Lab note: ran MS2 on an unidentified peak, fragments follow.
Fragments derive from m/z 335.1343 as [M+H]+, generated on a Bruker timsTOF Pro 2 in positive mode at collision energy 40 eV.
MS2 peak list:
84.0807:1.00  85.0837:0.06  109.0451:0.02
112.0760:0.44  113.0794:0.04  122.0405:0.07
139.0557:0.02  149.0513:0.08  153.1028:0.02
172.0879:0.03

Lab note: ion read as [M+H]+, so M = 335.1343 - 1.0073 = 334.1270 Da.
formula_candidates=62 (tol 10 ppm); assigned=C16H19FN4OS; error=+2.0 ppm; rdbe=9
Can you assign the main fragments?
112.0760 C6H10NO+, loss of C10H10FN3S
84.0807 C5H10N+, loss of C11H10FN3OS; tetrahydropyridinium (piperidine type)
Product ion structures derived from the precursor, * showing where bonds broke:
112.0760 *CN1CCCCC1=O
Assigned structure CCn1c(SCN2CCCCC2=O)nnc1-c1ccc(F)cc1; molecular formula C16H19FN4OS.
